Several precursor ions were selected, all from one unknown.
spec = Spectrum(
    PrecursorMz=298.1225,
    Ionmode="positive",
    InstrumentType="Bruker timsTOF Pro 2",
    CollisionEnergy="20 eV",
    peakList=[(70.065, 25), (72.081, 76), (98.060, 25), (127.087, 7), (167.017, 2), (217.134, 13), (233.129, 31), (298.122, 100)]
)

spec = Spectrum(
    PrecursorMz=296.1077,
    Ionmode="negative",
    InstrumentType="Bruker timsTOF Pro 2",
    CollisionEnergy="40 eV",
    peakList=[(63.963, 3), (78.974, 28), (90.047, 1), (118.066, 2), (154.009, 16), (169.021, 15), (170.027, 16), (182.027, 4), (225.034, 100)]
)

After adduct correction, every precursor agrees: 297.1152 from 298.1225 as [M+H]+; 297.1150 from 296.1077 as [M-H]-.
{"formula": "C13H19N3O3S", "fragments": "from the [M-H]- precursor, 225.034 C9H9N2O3S-, 182.027 C8H8NO2S-, 170.027 C7H8NO2S-, 169.021 C7H7NO2S-, 78.974 HNO2S-", "smiles": "NS(=O)(=O)c1ccc(CCNC(=O)N2CCCC2)cc1"}
